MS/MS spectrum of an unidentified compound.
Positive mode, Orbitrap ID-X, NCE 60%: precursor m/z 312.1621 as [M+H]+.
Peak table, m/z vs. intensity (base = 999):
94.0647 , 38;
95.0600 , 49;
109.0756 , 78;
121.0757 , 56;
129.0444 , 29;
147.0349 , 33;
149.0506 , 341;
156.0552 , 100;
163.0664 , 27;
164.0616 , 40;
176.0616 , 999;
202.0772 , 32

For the [M+H]+ case the neutral comes to 312.1621 - 1.0073 = 311.1548 Da.
Got 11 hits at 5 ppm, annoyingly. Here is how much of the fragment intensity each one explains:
C17H18FN5 +0.6 ppm, 100%
C10H26N5O2PS +1.1 ppm, 11%
C9H19F6N5 +1.2 ppm, 2%
C9H22FN7O2S +2.7 ppm, 9%
C14H19F2N5O -3.0 ppm, 93%
C17H18FN5 (+0.6 ppm, RDBE 11) gives the best fit to the product ions.
Sub-formulas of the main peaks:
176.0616 C9H7FN3+, loss of C8H12N2
164.0616 C8H7FN3+, loss of C9H12N2
156.0552 C9H6N3+, loss of C8H13FN2
149.0506 C8H6FN2+, loss of C9H13N3
121.0757 C7H9N2+, loss of C10H10FN3
109.0756 C6H9N2+, loss of C11H10FN3
95.0600 C5H7N2+, loss of C12H12FN3
Fragment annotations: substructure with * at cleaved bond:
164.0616 *N(*)c1ncnc2c(F)cccc12
149.0506 *c1ncnc2c(F)cccc12
95.0600 *C(*)c1cn[nH]c1C
Structure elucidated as n1cc(C2CCN(c3ncnc4c(F)cccc34)CC2)c(C)[nH]1; its formula is C17H18FN5.
Isomers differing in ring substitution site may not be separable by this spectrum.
